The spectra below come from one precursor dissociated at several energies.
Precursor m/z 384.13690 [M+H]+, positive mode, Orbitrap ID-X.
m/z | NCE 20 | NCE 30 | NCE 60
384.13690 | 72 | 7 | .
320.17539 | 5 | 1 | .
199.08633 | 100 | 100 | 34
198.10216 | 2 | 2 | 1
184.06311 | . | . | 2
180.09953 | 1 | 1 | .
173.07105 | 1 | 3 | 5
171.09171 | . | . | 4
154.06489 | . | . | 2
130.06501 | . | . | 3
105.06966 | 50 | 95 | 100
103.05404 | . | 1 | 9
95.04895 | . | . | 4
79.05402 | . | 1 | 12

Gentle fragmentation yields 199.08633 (C12H11N2O+) as the main ion, while stronger fragmentation makes 105.06966 (C8H9+) the main ion.
- State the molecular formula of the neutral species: C20H21N3O3S
- Resolved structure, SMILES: O=c1ccc(-c2ccccc2)nn1CCNS(=O)(=O)CCc1ccccc1
